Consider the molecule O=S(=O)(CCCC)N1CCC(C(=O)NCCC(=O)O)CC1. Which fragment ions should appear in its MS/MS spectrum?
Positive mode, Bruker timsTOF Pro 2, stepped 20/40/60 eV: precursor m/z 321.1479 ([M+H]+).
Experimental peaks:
mass	norm. int.	ion
82.066	10	C5H8N+
84.081	45	C5H10N+
90.055	7	C3H8NO2+
150.059	38	C5H12NO2S+
204.106	79	C9H18NO2S+
232.101	51	C10H18NO3S+
303.138	100	C13H23N2O4S+
321.147	18	C13H25N2O5S+
